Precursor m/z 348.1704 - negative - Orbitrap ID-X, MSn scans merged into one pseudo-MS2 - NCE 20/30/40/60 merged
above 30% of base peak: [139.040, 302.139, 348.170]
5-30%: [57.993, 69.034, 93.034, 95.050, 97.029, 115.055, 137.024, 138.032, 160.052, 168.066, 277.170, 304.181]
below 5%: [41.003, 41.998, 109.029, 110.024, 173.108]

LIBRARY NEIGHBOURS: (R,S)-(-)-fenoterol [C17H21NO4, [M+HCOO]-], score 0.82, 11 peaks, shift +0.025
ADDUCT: [M-H]-
NEUTRAL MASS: 349.1790
FORMULA: C21H23N3O2
NAME: Panobinostat
SMILES: N(CCc1c(C)[nH]c2ccccc12)Cc1ccc(C=CC(=O)NO)cc1
